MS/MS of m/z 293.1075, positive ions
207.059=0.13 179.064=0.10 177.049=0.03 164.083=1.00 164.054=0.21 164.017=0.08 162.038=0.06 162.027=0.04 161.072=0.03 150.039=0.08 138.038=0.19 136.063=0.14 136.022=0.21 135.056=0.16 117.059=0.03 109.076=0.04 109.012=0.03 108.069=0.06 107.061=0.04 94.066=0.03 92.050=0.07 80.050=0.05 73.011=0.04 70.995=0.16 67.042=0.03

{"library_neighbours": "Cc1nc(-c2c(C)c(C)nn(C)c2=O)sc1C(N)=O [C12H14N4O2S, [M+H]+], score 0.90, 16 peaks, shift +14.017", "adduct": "[M+H]+", "formula": "C13H16N4O2S", "fragments": "136.063 C7H8N2O+; 135.056 C7H7N2O+; 108.069 C6H8N2+", "smiles": "CNC(=O)c1sc(-c2c(C)c(C)nn(C)c2=O)nc1C", "instrument": "Bruker timsTOF Pro 2", "collision_energy": "60 eV", "ccs": "164.0"}
